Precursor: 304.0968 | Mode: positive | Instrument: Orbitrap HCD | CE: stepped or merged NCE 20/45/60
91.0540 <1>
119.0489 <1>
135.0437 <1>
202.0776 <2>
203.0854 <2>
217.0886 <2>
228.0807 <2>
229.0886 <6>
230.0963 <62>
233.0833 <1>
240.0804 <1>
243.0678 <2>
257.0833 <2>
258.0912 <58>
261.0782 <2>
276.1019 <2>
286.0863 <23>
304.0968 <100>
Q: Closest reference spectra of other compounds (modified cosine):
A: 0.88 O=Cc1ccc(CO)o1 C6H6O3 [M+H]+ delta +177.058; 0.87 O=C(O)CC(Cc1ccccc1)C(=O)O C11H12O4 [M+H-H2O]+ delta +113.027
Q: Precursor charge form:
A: [M+H]+
Q: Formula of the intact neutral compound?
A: C19H13NO3
Q: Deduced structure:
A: Cc1ccc2cc(-c3nc4ccccc4cc3C(=O)O)oc2c1
